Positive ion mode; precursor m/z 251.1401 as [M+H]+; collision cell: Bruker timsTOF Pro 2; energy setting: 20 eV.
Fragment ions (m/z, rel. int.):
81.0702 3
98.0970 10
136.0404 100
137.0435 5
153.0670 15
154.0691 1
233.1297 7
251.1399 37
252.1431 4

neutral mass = 250.1317
candidate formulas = C10H19FN2O4 (-0.2 ppm), C13H18N2O3 (+4.3 ppm), C7H19N6O2P (+8.4 ppm); 10 CHNOPSFCl formulas within 10 ppm
formula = C13H18N2O3
precursor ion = C13H19N2O3+
fragments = 233.1297 C13H17N2O2+, 153.0670 C7H9N2O2+, 136.0404 C7H6NO2+, 98.0970 C6H12N+
neutral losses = H2O (water) to 233.1297
rdbe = 6
groups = amide, alcohol, methoxy, pyridine
smiles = COc1ncccc1C(=O)NC1CCC(CO)C1
